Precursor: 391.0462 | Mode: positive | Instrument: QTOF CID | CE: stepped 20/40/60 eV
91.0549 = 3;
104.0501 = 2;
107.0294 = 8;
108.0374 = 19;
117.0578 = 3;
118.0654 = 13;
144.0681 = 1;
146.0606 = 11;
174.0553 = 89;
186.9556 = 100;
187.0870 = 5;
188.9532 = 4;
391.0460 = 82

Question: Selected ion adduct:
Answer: [M+H]+
Question: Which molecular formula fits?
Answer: C18H16BrFN2O2
Question: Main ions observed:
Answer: 186.9556 C7H5BrF+; 174.0553 C10H8NO2+; 146.0606 C9H8NO+; 118.0654 C8H8N+; 108.0374 C7H5F+
Question: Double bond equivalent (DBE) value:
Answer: 11
Question: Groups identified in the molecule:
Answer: amide, lactam, benzene ring, aryl fluoride, aryl bromide
Question: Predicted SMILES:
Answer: c1c(Br)ccc(F)c1CN(C)C(=O)c1ccc2c(c1)CCC(=O)N2
